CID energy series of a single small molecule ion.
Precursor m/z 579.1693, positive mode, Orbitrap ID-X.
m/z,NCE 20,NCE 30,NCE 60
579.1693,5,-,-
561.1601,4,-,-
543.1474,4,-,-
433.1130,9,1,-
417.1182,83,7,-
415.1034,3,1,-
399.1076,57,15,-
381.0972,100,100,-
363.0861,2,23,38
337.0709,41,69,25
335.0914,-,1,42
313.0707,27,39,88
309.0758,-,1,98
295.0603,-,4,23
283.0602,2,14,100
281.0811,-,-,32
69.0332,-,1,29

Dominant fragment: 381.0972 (C21H17O7+) at low energy, 283.0602 (C16H11O5+) at high energy.
adduct	[M+H]+
fragments	417.1182 C21H21O9+; 399.1076 C21H19O8+; 381.0972 C21H17O7+; 363.0861 C21H15O6+; 337.0709 C19H13O6+; 335.0914 C20H15O5+; 313.0707 C17H13O6+; 309.0758 C18H13O5+
formula	C27H30O14
smiles	O1C(CO)C(O)C(O)C(O)C1c1c(OC2OC(C)C(O)C(O)C2O)cc(O)c2c(=O)cc(-c3ccc(O)cc3)oc12
